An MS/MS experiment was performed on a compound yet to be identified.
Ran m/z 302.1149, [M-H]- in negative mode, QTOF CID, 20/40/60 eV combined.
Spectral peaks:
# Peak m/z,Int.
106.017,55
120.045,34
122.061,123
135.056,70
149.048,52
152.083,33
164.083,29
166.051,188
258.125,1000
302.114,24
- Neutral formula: C15H17N3O4
- SMILES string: CCn1cc(CC(=O)N2CCc3occc3C2C(=O)O)cn1
